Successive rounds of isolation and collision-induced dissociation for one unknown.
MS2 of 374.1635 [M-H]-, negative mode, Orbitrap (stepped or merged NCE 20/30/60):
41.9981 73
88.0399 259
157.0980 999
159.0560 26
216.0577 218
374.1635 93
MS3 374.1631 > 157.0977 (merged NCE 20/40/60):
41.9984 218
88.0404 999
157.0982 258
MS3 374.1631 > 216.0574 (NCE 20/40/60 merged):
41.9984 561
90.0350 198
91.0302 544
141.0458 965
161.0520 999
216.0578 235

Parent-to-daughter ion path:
C18H21FN5O3- -(C11H8FN3O)-> C7H13N2O2-
C18H21FN5O3- -(C7H14N2O2)-> C11H7FN3O-
Candidate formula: C18H22FN5O3. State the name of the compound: N-{[3-fluoro-4-(1H-imidazol-1-yl)phenyl]methyl}-4-(2-methoxyacetyl)piperazine-1-carboxamide. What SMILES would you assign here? COCC(=O)N1CCN(C(=O)NCc2ccc(-n3ccnc3)c(F)c2)CC1.
